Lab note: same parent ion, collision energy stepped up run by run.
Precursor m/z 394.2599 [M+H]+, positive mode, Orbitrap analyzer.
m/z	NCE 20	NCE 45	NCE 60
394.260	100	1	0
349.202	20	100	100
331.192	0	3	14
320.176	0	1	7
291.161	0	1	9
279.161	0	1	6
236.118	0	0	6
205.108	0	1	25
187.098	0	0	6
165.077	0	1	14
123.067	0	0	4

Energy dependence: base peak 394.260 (C23H32N5O+) at low CE -> 349.202 (C21H25N4O+) at high CE.
FRAGMENTS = 349.202 C21H25N4O+, 331.192 C21H23N4+, 205.108 C10H13N4O+, 165.077 C7H9N4O+
FORMULA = C23H31N5O
SMILES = CN(C)CC1CC(O)CN1c1cc(N2CCC(=Cc3ccccc3)CC2)ncn1
